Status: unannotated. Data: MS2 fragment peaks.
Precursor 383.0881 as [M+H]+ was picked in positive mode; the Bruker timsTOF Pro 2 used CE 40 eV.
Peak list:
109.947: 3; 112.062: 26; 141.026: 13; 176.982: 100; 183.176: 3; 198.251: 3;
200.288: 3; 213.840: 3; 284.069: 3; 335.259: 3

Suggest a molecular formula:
C17H16F2N2O4S
Contained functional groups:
sulfonamide, carbamate, benzene ring, piperazine, aryl fluoride
Candidate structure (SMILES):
O=C(Oc1ccccc1)N1CCN(S(=O)(=O)c2c(F)cccc2F)CC1
